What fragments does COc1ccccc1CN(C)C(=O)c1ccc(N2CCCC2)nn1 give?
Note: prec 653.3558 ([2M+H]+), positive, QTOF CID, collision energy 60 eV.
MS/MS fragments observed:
above 30% of base peak:
121.0650 [C8H9O+]
5-30%:
93.0688 [C7H9+],270.1600
Ion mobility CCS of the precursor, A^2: 245.7
